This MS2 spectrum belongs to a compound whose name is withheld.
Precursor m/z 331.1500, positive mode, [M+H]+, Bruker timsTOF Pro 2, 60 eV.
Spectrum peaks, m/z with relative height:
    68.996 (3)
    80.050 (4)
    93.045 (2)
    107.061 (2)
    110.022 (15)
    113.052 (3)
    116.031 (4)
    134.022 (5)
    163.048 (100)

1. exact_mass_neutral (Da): 330.1416
2. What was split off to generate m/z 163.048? C7H12N4O
3. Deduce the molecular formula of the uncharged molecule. C13H17F3N6O
4. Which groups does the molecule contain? methoxy; tertiary amine; pyrrolidine; pyrazole; trifluoromethyl
5. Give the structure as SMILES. COC1CN(Cc2cc(C(F)(F)F)nn2C)CC1c1c[nH]nn1
